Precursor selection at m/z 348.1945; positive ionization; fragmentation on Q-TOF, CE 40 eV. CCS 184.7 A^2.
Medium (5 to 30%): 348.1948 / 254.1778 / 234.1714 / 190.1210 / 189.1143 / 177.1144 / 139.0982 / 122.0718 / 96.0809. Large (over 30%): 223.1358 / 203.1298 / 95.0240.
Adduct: [M+H]+
Formula: C16H22FN7O
Smiles: CN(CC1CC(F)CN1c1ccnc(N(C)C)n1)C(=O)c1cn[nH]c1
